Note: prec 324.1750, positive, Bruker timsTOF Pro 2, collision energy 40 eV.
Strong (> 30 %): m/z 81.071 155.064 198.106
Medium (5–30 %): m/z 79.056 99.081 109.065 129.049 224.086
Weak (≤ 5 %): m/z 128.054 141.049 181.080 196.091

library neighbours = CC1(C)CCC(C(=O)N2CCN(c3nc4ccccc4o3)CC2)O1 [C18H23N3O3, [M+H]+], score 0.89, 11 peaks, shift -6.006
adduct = [M+H]+
formula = C16H25N3O2S
fragments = 224.086 C10H14N3OS+; 198.106 C9H16N3S+; 155.064 C7H11N2S+; 129.049 C5H9N2S+; 109.065 C7H9O+; 99.081 C6H11O+; 81.071 C6H9+; 79.056 C6H7+
groups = amide, alcohol, piperazine, thiazole
smiles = Cc1nc(N2CCN(C(=O)C3(O)CCCCC3)CC2)sc1C
